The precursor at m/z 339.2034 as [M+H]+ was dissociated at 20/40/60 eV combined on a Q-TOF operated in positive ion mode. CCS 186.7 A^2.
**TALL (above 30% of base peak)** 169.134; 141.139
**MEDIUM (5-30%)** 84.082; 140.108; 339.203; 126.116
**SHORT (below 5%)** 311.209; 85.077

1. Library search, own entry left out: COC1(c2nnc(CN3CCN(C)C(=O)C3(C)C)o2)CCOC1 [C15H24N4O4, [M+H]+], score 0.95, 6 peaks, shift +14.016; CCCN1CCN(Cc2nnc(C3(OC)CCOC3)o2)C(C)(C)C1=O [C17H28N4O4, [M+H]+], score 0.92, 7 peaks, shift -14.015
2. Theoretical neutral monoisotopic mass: 338.1954
3. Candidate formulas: C16H26N4O4 (+2.1 ppm), C14H31FN4S2 (-3.8 ppm), C16H29ClF2N2O (+7.3 ppm), C21H26N2O2 (-9.8 ppm); 26 CHNOPSFCl formulas within 10 ppm
4. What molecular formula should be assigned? C16H26N4O4
5. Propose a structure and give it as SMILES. CC1(C)C(=O)N(CC)CCN1Cc1nnc(C2(OC)CCOC2)o1
